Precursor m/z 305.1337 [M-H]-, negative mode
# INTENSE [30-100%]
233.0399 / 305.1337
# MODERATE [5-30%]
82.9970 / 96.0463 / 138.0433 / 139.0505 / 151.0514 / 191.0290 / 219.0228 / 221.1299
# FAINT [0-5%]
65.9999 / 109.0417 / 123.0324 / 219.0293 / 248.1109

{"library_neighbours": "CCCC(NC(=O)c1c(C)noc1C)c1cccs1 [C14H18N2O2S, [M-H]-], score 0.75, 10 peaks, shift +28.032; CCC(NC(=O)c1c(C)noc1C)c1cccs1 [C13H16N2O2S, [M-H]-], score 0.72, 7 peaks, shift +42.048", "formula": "C16H22N2O2S", "precursor_ion": "C16H21N2O2S-", "groups": "amide; thiophene", "smiles": "CCC(CC)C(NC(=O)c1c(C)noc1C)c1cccs1", "name": "N-[2-ethyl-1-(thiophen-2-yl)butyl]-3,5-dimethyl-1,2-oxazole-4-carboxamide", "instrument": "Bruker timsTOF Pro 2", "collision_energy": "20/40/60 eV combined", "ccs": "173.7"}
